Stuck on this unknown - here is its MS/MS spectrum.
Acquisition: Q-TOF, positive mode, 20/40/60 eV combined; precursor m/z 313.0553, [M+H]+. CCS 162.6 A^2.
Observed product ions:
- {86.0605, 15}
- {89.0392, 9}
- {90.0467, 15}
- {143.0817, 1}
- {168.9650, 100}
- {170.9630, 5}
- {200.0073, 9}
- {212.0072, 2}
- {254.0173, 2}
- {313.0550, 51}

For [M+H]+ the neutral molecule weighs 313.0553 - 1.0073 = 312.0480.
The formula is C13H17BrN2O2 (+2.2 ppm, RDBE 6).
Assigned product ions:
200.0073 C8H11BrN+, loss of C5H7NO2
168.9650 C7H6Br+, loss of C6H12N2O2
90.0467 C7H6+, loss of C6H12BrN2O2
89.0392 C7H5+, loss of C6H13BrN2O2
86.0605 C4H8NO+, loss of C9H10BrNO
Structural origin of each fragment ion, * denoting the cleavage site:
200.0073 *N(C)Cc1ccccc1Br
168.9650 *Cc1ccccc1Br
90.0467 *Cc1ccccc1*
89.0392 *Cc1ccccc1*
These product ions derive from CN(Cc1ccccc1Br)C(=O)C1CNCCO1, molecular formula C13H17BrN2O2.
